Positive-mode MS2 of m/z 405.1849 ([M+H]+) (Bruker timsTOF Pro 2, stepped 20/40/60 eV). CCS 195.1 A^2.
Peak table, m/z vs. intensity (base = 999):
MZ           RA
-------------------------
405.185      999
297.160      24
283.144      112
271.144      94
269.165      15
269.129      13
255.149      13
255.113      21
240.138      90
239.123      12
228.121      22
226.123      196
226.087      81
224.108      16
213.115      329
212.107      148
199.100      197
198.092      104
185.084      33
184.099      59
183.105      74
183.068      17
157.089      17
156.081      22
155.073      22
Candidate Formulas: C21H28N2O4S (+1.6 ppm), C19H30FO6P (+3.0 ppm), C18H27ClF2N4O2 (-3.6 ppm); 124 CHNOPSFCl formulas within 10 ppm
Formula: C21H28N2O4S
Rdbe: 9
Smiles: C(C)N(C(=O)c1cc(C2CC2)nc2ccc(OC)cc12)C(C)CS(=O)(=O)CC
